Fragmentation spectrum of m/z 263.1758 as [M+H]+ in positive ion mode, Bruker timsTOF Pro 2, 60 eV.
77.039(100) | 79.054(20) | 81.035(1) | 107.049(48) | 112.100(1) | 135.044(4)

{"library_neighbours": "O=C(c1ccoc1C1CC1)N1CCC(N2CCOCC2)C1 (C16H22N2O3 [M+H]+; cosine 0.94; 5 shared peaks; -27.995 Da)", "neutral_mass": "262.1681", "formula": "C15H22N2O2", "fragments": "135.044 C8H7O2+, 107.049 C7H7O+, 79.054 C6H7+, 77.039 C6H5+", "smiles": "Cc1ccc(O)cc1C(=O)N1CC(C)N(C)CC1C", "name": "4-methyl-3-(2,4,5-trimethylpiperazine-1-carbonyl)phenol"}
